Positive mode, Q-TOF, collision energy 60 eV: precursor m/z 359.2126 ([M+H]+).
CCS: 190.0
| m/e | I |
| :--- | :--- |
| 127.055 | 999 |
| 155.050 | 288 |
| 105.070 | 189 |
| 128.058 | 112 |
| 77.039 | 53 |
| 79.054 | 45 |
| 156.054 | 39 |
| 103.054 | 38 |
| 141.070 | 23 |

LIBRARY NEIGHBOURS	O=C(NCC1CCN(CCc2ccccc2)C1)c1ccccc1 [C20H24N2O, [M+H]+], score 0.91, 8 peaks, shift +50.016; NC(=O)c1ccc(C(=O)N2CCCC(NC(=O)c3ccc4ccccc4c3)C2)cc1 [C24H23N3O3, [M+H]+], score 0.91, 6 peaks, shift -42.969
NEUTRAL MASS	358.2045
CANDIDATE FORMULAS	C24H26N2O (+2.3 ppm), C19H32FO3P (-5.5 ppm), C17H23FN8 (+6.6 ppm); 39 CHNOPSFCl formulas within 10 ppm
FORMULA	C24H26N2O
SMILES	C1CC(CNC(=O)c2ccc3ccccc3c2)CN1CCc1ccccc1
NAME	N-{[1-(2-phenylethyl)pyrrolidin-3-yl]methyl}naphthalene-2-carboxamide
